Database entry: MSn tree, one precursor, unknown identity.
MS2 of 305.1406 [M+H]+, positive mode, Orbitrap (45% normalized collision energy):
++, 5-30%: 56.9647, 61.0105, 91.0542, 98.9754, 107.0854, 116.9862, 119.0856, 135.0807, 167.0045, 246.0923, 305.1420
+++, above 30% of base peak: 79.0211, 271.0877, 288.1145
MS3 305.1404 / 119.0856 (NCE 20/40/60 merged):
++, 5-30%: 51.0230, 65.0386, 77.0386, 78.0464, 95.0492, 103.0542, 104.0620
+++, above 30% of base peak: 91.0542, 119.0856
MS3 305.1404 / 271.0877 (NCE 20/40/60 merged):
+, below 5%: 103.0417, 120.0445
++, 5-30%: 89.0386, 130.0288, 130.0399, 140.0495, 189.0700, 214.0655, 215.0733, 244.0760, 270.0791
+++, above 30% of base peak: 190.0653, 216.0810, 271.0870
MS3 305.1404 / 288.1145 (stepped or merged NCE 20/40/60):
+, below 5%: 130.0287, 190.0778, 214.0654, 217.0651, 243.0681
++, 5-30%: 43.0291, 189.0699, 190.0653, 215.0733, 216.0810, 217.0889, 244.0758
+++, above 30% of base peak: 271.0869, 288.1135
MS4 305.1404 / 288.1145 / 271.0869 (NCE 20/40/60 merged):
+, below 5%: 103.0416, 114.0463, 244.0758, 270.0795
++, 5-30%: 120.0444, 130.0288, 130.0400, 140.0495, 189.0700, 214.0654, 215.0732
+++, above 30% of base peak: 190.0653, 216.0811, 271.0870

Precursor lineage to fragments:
C18H17N4O+, minus H6N2 gives C18H11N2O+
C18H17N4O+, minus H3N gives C18H14N3O+, minus H3N gives C18H11N2O+
{"formula": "C18H16N4O", "name": "Furamidine", "smiles": "N=C(N)c1ccc(-c2ccc(-c3ccc(C(=N)N)cc3)o2)cc1"}
